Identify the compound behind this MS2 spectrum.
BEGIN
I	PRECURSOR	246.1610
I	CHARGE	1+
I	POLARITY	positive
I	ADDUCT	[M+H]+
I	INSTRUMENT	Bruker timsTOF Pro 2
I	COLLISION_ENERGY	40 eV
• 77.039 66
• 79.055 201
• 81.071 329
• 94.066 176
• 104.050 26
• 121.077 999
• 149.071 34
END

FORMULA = C14H19N3O
SMILES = O=C(NC1CC2CC2C1)C1CCc2cn[nH]c2C1
